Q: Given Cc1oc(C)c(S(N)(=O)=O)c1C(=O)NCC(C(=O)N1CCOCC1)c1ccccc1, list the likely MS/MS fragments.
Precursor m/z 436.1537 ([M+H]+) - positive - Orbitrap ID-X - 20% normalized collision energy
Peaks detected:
peakList = [(88.0754, 6, "C4H10NO+"), (103.0540, 5, "C8H7+"), (120.0805, 5, "C8H10N+"), (131.0489, 6, "C9H7O+"), (148.0755, 3, "C9H10NO+"), (149.0595, 2), (202.0170, 12, "C7H8NO4S+"), (218.1176, 5, "C13H16NO2+"), (220.0274, 5), (231.0434, 39, "C8H11N2O4S+"), (321.0905, 17, "C15H17N2O4S+"), (349.0851, 100, "C16H17N2O5S+"), (436.1533, 10, "C20H26N3O6S+")]
